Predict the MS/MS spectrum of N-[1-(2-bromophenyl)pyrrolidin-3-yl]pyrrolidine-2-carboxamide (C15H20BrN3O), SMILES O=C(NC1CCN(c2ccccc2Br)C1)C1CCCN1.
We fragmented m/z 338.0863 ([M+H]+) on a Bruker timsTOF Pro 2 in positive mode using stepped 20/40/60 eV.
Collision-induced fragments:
70.0663[12%] "C4H8N+", 145.0893[7%] "C10H11N+", 154.9501[6%] "C6H4Br+", 181.9606[9%] "C7H5BrN+", 224.0079[43%] "C10H11BrN+"
241.0342[23%] "C10H14BrN2+", 269.0287[15%] "C11H14BrN2O+", 338.0869[100%] "C15H21BrN3O+"
Ion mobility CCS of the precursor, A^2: 173.1
